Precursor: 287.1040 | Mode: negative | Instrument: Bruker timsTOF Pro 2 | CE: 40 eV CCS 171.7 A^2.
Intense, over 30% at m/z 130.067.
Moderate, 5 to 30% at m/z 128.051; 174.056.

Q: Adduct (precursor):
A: [M-H]-
Q: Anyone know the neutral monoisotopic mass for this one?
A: 288.1110
Q: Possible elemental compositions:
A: C7H18ClFN6O3 (-0.1 ppm), C15H16N2O4 (+0.9 ppm), C12H17FN2O5 (-3.0 ppm), C12H23ClF2OS (-4.7 ppm), C15H19ClF2O (+7.0 ppm); 37 CHNOPSFCl formulas within 10 ppm
Q: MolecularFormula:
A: C15H16N2O4
Q: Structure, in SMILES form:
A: Cn1cc(C(=O)N2CCOCC2C(=O)O)c2ccccc21
